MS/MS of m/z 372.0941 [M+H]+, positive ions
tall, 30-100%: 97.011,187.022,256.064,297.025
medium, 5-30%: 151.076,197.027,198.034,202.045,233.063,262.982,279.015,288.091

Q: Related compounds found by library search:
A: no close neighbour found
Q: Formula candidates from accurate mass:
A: C14H21ClF2NO4P (+0.9 ppm), C16H21NO5S2 (+1.9 ppm), C17H23ClNO2PS (-2.0 ppm), C19H15F2N3OS (-9.6 ppm); 127 CHNOPSFCl formulas within 10 ppm
Q: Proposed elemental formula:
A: C16H21NO5S2
Q: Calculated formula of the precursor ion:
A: C16H22NO5S2+
Q: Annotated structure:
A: COCCN(Cc1cccs1)S(=O)(=O)c1ccc(OC)c(OC)c1
Q: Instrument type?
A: Bruker timsTOF Pro 2
Q: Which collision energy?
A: stepped 20/40/60 eV
Q: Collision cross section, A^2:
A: 177.1
